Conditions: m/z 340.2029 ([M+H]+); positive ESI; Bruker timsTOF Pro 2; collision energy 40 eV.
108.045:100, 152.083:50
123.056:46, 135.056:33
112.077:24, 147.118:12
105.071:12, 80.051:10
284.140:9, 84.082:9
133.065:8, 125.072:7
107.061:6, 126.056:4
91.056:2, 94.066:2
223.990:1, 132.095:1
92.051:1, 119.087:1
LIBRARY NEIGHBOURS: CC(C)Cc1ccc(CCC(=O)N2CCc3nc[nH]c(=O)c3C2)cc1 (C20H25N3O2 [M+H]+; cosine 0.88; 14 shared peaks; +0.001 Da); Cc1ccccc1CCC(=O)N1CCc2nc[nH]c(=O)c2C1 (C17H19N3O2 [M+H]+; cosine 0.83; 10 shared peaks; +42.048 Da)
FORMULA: C20H25N3O2
FRAGMENTS: 152.083 C7H10N3O+, 135.056 C7H7N2O+, 123.056 C6H7N2O+, 112.077 C6H10NO+, 108.045 C6H6NO+
NAME: 6-[3-(4-tert-butylphenyl)propanoyl]-3H,4H,5H,6H,7H,8H-pyrido[4,3-d]pyrimidin-4-one
SMILES: CC(C)(C)c1ccc(CCC(=O)N2CCc3nc[nH]c(=O)c3C2)cc1
